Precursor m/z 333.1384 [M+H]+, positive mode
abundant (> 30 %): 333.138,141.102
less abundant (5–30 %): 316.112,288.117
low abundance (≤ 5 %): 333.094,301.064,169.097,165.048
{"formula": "C16H20N4O2S", "precursor_ion": "C16H21N4O2S+", "fragments": "316.112 C16H18N3O2S+; 288.117 C15H18N3OS+; 141.102 C7H13N2O+", "smiles": "s1c(NC(=O)CN2CCC(C(N)=O)CC2)nc2ccc(C)cc12", "instrument": "Orbitrap ID-X", "collision_energy": "NCE 20%"}
